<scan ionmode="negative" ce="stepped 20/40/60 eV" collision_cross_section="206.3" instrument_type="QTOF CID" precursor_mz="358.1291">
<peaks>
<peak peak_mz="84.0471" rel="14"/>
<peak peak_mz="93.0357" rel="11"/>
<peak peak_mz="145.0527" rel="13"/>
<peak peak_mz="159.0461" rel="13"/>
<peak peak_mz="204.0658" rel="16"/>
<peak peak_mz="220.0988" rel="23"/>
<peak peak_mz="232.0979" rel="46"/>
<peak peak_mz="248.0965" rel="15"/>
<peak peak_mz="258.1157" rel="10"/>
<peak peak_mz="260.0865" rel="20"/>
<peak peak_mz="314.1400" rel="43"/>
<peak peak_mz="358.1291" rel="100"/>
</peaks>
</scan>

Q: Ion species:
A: [M-H]-
Q: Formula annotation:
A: C19H21NO6
Q: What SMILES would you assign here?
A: COc1ccc2c(c1)OCC(C(=O)N(C)Cc1cc(C(=O)O)c(C)o1)C2
